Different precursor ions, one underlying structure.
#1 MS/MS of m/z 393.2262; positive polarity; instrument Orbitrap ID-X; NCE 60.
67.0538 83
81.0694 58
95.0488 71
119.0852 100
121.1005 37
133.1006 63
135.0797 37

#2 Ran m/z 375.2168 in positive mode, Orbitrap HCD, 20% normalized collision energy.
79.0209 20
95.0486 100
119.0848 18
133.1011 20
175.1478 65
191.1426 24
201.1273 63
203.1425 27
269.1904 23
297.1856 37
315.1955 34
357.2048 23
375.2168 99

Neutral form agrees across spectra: 410.2295 from 393.2262 as [M+H-H2O]+; 410.2307 from 375.2168 as [M+H-2H2O]+.
Formula: C22H34O7. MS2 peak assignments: from the [M+H-H2O]+ precursor, 133.1006 C10H13+; 119.0852 C9H11+; 95.0488 C6H7O+; 81.0694 C6H9+; 67.0538 C5H7+. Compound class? Lipids and lipid-like molecules > Prenol lipids. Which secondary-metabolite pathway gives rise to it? Terpenoids; Diterpenoids. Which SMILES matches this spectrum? C=CC1(C)CC(=O)C2(O)C(C)(O1)C(O)C(OC(C)=O)C1C(C)(C)CCC(O)C12C. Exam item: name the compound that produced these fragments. Isoforskolin.
